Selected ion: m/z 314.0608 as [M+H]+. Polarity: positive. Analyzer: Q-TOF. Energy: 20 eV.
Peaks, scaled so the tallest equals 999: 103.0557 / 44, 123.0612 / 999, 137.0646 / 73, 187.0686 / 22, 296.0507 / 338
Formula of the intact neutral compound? C12H12FN3O4S. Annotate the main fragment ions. 296.0507 C12H11FN3O3S+, 123.0612 C8H8F+. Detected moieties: carboxylic acid, sulfonamide, benzene ring, pyrazole, aryl fluoride. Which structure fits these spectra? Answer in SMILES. O=C(O)c1cn[nH]c1S(=O)(=O)NCCc1ccccc1F.
